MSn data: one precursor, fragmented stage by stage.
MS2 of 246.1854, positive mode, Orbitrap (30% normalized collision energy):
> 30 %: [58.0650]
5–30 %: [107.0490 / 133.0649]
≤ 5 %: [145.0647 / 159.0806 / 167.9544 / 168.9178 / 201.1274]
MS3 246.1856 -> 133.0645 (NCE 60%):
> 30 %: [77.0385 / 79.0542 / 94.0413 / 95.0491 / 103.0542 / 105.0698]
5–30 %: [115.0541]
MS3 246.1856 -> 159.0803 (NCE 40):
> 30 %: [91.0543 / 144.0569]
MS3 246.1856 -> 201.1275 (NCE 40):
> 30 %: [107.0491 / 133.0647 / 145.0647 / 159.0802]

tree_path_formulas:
C16H24NO+ -(C7H15N)-> C9H9O+
C16H24NO+ -(C5H13N)-> C11H11O+
C16H24NO+ -(C2H7N)-> C14H17O+
Which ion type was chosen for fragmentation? [M+H-H2O]+
Top-ranked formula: C16H25NO2
Give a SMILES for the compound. CN(C)CC(c1ccc(O)cc1)C1(O)CCCCC1
What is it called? Desvenlafaxine
